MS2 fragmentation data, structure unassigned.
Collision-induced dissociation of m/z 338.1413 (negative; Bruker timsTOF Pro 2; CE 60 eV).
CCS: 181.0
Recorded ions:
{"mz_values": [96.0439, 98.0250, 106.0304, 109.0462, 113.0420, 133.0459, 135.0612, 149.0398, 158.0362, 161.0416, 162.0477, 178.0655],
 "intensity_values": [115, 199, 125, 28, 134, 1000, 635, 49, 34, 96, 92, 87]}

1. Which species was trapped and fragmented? [M+HCOO]-
2. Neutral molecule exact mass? 293.1427
3. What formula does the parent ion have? C17H21FNO5-
4. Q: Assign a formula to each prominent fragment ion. 178.0655 C13H8N-; 161.0416 C10H6FO-; 135.0612 C9H8F-; 133.0459 C9H6F-; 106.0304 C6H4NO-; 98.0250 C4H4NO2-; 96.0439 C5H6NO-
5. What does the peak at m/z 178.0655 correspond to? C13H8N-
6. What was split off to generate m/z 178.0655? C4H13FO5
7. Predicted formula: C16H20FNO3
8. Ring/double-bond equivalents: 7
9. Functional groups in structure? amide; alcohol; benzene ring; aryl fluoride
10. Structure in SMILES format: O=C(NCC1(O)CCOCC1)C1CC1c1ccc(F)cc1
